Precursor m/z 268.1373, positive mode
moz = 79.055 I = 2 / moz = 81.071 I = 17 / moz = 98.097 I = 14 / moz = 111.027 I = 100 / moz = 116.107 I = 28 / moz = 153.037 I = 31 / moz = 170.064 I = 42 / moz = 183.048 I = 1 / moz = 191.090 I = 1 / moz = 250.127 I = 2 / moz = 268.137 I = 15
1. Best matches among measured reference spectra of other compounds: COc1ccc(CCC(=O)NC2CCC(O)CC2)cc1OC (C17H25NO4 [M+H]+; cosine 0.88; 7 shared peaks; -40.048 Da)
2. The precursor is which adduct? [M+H]+
3. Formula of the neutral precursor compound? C14H21NO2S
4. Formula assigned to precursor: C14H22NO2S+
5. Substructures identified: amide, alcohol, thiophene
6. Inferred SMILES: Cc1ccc(CCC(=O)NC2(CO)CCCC2)s1
7. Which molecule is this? N-[1-(hydroxymethyl)cyclopentyl]-3-(5-methylthiophen-2-yl)propanamide
8. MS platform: Bruker timsTOF Pro 2
9. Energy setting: 20 eV
10. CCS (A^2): 158.9
